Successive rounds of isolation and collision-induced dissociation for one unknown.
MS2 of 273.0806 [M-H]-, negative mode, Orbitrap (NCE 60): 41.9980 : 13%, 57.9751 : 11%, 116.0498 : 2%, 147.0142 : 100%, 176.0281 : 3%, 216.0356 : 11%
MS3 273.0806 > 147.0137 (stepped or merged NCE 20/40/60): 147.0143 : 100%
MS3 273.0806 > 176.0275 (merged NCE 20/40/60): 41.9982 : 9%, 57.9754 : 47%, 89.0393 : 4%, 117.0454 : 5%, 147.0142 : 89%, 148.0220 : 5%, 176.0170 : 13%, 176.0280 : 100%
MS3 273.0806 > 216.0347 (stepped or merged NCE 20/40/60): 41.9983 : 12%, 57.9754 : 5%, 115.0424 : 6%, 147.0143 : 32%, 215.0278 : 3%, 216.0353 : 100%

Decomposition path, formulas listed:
C13H13N4OS- -(C5H7NO)-> C8H6N3S-
C13H13N4OS- -(C2H5N2)-> C11H8N2OS-
Question: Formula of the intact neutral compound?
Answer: C13H14N4OS
Question: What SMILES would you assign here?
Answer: O=C(Nc1snnc1-c1ccccc1)C1CCCN1
